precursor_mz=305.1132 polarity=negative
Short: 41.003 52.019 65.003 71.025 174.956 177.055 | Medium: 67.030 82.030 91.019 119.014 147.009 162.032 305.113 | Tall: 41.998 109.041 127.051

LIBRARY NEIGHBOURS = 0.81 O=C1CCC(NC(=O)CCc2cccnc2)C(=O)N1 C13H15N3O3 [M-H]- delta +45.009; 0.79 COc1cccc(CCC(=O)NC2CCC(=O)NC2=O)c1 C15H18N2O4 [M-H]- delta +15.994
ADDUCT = [M-H]-
NEUTRAL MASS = 306.1216
CANDIDATE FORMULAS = C10H18F4N2O4 (+0.7 ppm), C13H20F2N2O2S (-2.9 ppm), C15H18N2O5 (-3.6 ppm), C11H14F4N6 (-3.7 ppm), C14H24FO2PS (-4.5 ppm); 19 CHNOPSFCl formulas within 5 ppm
FORMULA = C15H18N2O5
FRAGMENTS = 162.032 C9H6O3-; 127.051 C5H7N2O2-; 119.014 C7H3O2-; 109.041 C5H5N2O-; 91.019 C6H3O-; 82.030 C4H4NO-; 67.030 C3H3N2-; 41.998 CNO-
SMILES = COc1ccc(CC(=O)NC2CCC(=O)NC2=O)cc1OC
INSTRUMENT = Orbitrap ID-X, MSn scans merged into one pseudo-MS2
COLLISION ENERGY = stepped or merged NCE 15/20/40/60
